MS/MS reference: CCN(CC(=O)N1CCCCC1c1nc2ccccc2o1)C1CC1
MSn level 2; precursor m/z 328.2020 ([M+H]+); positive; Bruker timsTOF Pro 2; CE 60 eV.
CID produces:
peakList <- data.frame(moz = c(67.054, 70.065, 77.038, 93.070, 95.086, 98.097, 104.050, 173.071),
  y = c(14, 20, 9, 7, 29, 100, 11, 6),
  assignment = c("C5H7+", "C4H8N+", "C6H5+", NA, NA, "C6H12N+", "C7H6N+", "C10H9N2O+"))
CCS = 181.0
